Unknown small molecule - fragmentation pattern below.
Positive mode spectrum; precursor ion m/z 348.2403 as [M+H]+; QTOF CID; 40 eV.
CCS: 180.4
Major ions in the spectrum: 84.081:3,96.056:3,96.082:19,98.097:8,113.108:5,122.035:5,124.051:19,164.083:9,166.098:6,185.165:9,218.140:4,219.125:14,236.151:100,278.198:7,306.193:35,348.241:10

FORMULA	C18H29N5O2
SMILES	CC(C)Nc1nnccc1C(=O)N1CCCC(CNC(=O)C(C)C)C1
